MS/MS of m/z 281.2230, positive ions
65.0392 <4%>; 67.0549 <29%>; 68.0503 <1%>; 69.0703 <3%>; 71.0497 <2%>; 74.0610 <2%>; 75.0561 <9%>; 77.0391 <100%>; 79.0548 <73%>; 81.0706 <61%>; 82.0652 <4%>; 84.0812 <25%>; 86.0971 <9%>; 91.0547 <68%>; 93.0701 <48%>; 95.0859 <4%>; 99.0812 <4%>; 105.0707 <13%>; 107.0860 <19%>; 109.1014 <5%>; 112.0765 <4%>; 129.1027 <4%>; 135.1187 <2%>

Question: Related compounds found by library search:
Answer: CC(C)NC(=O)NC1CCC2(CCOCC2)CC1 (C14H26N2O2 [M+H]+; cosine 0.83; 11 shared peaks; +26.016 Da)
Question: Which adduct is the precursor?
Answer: [M+H]+
Question: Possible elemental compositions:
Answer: C9H28N8S (-0.1 ppm), C13H29FN2O3 (-1.8 ppm), C16H28N2O2 (+2.3 ppm); 5 CHNOPSFCl formulas within 10 ppm
Question: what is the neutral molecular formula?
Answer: C16H28N2O2
Question: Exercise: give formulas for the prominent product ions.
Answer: 93.0701 C7H9+; 91.0547 C7H7+; 81.0706 C6H9+; 79.0548 C6H7+; 77.0391 C6H5+
Question: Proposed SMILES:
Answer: C1CCC1N(C)C(=O)NC1CCOC2(CCCCC2)C1
Question: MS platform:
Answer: Bruker timsTOF Pro 2
Question: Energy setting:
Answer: 60 eV
Question: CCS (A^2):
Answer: 169.0
